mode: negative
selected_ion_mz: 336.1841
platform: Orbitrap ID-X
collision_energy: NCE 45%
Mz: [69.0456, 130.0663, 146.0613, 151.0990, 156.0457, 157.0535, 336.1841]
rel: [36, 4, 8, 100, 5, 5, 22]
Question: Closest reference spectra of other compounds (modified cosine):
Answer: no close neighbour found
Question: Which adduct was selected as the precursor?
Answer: [M-H]-
Question: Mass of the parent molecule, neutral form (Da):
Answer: 337.1903
Question: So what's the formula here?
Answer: C19H23N5O
Question: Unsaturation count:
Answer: 11
Question: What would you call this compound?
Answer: 1-[2-(4-ETHYL-4H-1,2,4-TRIAZOL-3-YL)PIPERIDIN-1-YL]-2-(1H-INDOL-3-YL)ETHAN-1-ONE
Question: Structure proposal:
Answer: CCn1cnnc1C1CCCCN1C(=O)Cc1c[nH]c2ccccc12
